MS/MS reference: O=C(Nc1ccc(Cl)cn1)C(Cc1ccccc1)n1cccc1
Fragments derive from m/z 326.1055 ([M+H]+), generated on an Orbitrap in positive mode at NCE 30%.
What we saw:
over 30%: 170.096 [C12H12N+]
5 to 30%: 91.054 [C7H7+], 168.081 [C12H10N+]
up to 5%: 129.021 [C5H6ClN2+], 231.069 [C13H12ClN2+], 259.064 [C14H12ClN2O+], 326.106 [C18H17ClN3O+]
